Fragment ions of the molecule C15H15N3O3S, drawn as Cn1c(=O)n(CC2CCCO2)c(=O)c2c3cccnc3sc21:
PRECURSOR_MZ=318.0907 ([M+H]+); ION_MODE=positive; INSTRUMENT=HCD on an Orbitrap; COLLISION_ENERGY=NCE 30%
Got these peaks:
{"masses": [318.090, 300.080, 246.033, 234.033, 132.080, 85.064, 67.054], "heights": [150, 46, 31, 999, 33, 72, 90], "ann": ["C15H16N3O3S+", "C15H14N3O2S+", "C11H8N3O2S+", "C10H8N3O2S+", "", "C5H9O+", "C5H7+"]}
